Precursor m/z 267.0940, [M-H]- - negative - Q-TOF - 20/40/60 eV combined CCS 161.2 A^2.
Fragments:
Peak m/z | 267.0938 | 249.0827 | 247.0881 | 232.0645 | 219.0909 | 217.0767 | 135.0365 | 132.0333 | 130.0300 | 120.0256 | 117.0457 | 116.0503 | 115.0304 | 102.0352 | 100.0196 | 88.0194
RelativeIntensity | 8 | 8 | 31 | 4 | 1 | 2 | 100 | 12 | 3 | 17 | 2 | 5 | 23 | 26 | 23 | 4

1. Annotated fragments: 247.0881 C16H11N2O-, 135.0365 C7H4FN2-, 115.0304 C7H3N2-, 102.0352 C7H4N-, 100.0196 C7H2N-
2. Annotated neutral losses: FH (hydrogen fluoride) to 247.0881
3. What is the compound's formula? C16H13FN2O
4. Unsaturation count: 11
5. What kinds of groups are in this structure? alcohol, aniline nitrogen, nitrile, benzene ring, aryl fluoride
6. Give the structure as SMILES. N#Cc1ccc(NC2c3ccccc3CC2O)c(F)c1
